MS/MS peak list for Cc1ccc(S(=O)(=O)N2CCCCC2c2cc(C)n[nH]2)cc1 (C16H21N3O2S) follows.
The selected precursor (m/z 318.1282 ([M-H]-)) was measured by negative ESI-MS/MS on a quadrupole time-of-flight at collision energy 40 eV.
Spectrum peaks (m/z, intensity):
79.9814 3; 94.0535 5; 106.0662 25; 135.0924 9; 155.0164 10; 170.0278 100
Ion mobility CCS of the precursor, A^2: 171.9
